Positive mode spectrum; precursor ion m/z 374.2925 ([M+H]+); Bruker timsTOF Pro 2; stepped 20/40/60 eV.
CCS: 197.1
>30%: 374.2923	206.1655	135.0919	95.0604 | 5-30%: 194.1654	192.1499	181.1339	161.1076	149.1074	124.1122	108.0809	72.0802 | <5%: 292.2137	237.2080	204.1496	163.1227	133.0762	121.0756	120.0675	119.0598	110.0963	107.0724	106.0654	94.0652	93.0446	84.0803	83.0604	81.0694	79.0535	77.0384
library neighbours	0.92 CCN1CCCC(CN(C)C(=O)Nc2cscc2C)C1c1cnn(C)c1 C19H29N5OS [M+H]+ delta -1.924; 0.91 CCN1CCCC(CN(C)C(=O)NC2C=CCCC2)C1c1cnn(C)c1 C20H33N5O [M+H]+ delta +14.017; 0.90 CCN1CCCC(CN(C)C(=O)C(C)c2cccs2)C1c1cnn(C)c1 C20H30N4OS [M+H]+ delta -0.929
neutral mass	373.2842
candidate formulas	C20H40ClN3O (-2.1 ppm), C21H35N5O (+2.8 ppm), C21H43NS2 (+4.1 ppm), C18H39N5OS (-6.2 ppm), C20H39NO5 (+6.4 ppm); 9 CHNOPSFCl formulas within 10 ppm
formula	C21H35N5O
precursor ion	C21H36N5O+
fragments	206.1655 C12H20N3+, 135.0919 C8H11N2+, 95.0604 C5H7N2+
rdbe	7
smiles	C(C)N1CCCC(CN(C)C(=O)NCCC2=CCCC2)C1c1cnn(C)c1
